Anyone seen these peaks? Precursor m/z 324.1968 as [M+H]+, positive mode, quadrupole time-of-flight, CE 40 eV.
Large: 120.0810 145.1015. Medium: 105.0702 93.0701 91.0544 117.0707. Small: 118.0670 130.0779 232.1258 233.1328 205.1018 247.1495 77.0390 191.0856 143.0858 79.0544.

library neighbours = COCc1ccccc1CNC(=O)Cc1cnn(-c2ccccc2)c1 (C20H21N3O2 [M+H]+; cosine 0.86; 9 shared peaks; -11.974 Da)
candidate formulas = C13H27ClFN5O (+2.2 ppm), C12H27FN5O2P (+2.7 ppm), C21H25NO2 (+3.1 ppm); 21 CHNOPSFCl formulas within 10 ppm
formula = C21H25NO2
fragments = 145.1015 C11H13+; 120.0810 C8H10N+; 105.0702 C8H9+
smiles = COCc1ccccc1CNC(=O)Cc1ccc2c(c1)CCCC2
